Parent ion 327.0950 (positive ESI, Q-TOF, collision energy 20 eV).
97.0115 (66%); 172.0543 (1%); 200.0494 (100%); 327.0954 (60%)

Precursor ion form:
[M+H]+
MONOISOTOPIC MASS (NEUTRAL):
326.0871
What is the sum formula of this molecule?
C13H18N4O2S2
Any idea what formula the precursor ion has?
C13H19N4O2S2+
Precursor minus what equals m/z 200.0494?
C6H9NS
Write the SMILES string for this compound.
COCCn1cnnc1SCC(=O)N(C)Cc1cccs1
